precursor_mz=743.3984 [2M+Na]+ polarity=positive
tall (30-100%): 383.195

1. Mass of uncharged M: 360.2049
2. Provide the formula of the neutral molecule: C20H28N2O4
3. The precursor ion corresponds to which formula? C40H56N4NaO8+
4. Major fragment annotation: 383.195 C20H28N2NaO4+
5. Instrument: Bruker timsTOF Pro 2
6. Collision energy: 40 eV
7. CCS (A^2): 276.2
